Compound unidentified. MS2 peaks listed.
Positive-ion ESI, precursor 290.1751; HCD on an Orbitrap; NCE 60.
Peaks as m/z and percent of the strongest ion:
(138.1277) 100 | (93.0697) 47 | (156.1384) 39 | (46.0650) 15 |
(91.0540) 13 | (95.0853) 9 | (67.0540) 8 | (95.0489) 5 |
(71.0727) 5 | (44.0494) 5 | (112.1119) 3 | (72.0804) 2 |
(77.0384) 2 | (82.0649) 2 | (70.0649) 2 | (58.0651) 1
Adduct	[M]+
Fragments	156.1384 C9H18NO+, 138.1277 C9H16N+, 95.0853 C7H11+, 93.0697 C7H9+, 91.0540 C7H7+, 71.0727 C4H9N+, 67.0540 C5H7+, 46.0650 C2H8N+
Diagnostic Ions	91.0540 = benzyl/tropylium
Formula	C17H24NO3+
Smiles	C[N+]1(C)C2CCC1CC(OC(=O)C(O)c1ccccc1)C2
Name	Methylhomatropine
